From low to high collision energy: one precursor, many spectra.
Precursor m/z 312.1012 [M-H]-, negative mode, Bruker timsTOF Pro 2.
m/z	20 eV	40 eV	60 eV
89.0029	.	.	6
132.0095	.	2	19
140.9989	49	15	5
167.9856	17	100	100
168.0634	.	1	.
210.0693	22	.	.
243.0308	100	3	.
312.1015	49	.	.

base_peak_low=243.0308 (C10H10ClNO4-); base_peak_high=167.9856 (C7H3ClNO2-)
formula	C15H20ClNO4
smiles	O=C(COCCO)Nc1ccc(OC2CCCC2)c(Cl)c1
